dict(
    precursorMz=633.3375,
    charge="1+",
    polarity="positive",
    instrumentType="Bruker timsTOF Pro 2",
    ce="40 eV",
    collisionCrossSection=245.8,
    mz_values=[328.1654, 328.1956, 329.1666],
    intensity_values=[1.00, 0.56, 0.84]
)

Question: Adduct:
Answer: [2M+Na]+
Question: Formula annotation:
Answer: C16H23N3O3
